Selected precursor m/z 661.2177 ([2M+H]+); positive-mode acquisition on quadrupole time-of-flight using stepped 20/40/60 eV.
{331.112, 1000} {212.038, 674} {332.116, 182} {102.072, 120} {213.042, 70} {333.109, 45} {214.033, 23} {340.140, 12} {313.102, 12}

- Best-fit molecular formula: C14H19FN2O4S
- Formula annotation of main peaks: 331.112 C14H20FN2O4S+, 102.072 C5H9FN+
- Can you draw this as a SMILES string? S(N)(=O)(=O)c1cc(C)c(C)c(C(=O)N2CC(F)CC2CO)c1
